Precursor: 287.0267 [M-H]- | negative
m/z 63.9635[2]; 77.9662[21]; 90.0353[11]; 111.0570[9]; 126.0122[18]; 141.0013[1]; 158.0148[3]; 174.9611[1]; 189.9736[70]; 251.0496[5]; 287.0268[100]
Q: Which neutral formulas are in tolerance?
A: C18H9O2P (-0.1 ppm), C11H10ClF5O (-0.2 ppm), C8H16O7S2 (+0.8 ppm), C11H13ClN2O3S (+1.5 ppm), C13H14Cl2O3 (+6.9 ppm); 58 CHNOPSFCl formulas within 10 ppm
Q: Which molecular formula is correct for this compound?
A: C11H13ClN2O3S
Q: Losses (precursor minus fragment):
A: ClH (hydrogen chloride) to 251.0496
Q: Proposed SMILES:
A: CN1CC(NS(=O)(=O)c2ccccc2Cl)CC1=O
Q: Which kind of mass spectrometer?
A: Bruker timsTOF Pro 2
Q: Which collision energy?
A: 20/40/60 eV combined
Q: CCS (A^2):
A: 160.8
